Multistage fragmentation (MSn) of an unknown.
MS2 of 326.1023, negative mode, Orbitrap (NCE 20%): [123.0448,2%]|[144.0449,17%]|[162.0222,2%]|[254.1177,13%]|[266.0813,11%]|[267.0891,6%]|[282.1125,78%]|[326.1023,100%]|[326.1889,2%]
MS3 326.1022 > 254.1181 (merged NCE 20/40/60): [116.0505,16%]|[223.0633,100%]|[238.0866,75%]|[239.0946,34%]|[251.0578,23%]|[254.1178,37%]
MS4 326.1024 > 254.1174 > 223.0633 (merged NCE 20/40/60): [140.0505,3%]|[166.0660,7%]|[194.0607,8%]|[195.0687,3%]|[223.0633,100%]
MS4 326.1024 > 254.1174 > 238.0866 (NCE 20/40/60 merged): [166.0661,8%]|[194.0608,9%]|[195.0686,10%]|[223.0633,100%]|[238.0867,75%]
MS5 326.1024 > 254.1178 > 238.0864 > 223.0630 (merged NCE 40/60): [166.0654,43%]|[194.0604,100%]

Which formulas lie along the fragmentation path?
C18H16NO5- -(C2O3)-> C16H16NO2- -(C2H7)-> C14H9NO2-
C18H16NO5- -(C2O3)-> C16H16NO2- -(CH4)-> C15H12NO2- -(CH3)-> C14H9NO2-
1. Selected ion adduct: [M-H]-
2. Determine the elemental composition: C18H17NO5
3. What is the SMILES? COc1ccc(C=CC(=O)Nc2ccccc2C(=O)O)cc1OC
4. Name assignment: tranilast
